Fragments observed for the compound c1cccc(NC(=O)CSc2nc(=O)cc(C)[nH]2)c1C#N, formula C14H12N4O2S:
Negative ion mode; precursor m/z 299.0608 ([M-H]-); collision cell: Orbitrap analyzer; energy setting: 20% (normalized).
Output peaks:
ABUNDANT, > 30 %: 181.0067	225.0770. LESS ABUNDANT, 5–30 %: 117.0451.
